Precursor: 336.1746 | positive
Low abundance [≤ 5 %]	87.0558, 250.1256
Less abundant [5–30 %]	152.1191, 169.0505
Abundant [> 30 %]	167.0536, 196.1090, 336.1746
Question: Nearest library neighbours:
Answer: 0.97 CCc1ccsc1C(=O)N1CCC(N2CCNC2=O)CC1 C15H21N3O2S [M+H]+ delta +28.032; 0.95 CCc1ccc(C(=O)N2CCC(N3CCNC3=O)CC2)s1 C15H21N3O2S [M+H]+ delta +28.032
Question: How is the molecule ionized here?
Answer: [M+H]+
Question: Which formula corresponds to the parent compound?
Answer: C17H25N3O2S
Question: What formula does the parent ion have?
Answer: C17H26N3O2S+
Question: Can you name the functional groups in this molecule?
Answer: amide, urea, piperidine, thiophene
Question: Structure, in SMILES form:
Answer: N1(C(=O)c2ccc(CC(C)C)s2)CCC(N2CCNC2=O)CC1
Question: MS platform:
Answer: Bruker timsTOF Pro 2
Question: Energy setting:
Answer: 20 eV
Question: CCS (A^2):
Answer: 181.0
